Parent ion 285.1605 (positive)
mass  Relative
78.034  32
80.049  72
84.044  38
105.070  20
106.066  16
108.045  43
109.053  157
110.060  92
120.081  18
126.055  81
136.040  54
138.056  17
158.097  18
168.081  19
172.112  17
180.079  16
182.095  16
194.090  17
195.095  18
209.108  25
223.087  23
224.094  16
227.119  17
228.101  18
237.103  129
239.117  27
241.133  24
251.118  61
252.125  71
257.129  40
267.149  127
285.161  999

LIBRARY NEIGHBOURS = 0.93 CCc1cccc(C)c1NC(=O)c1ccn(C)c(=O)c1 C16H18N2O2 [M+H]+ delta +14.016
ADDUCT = [M+H]+
NEUTRAL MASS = 284.1525
FORMULA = C17H20N2O2
NEUTRAL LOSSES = H2O (water) to 267.149
GROUPS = amide, benzene ring, pyridine
NAME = N-(2,6-diethylphenyl)-1-methyl-2-oxo-1,2-dihydropyridine-4-carboxamide
SMILES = CCc1cccc(CC)c1NC(=O)c1ccn(C)c(=O)c1
INSTRUMENT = Bruker timsTOF Pro 2
COLLISION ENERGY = 20/40/60 eV combined
CCS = 168.7
